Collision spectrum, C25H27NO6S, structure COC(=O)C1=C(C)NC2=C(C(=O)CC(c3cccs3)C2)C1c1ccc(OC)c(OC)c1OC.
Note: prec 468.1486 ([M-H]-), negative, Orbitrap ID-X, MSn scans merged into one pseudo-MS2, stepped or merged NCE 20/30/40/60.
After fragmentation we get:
strong (>30%): 157.0526 216.0655
medium (5-30%): 82.9958 131.0372 207.0680 240.0477 266.0811 300.0684
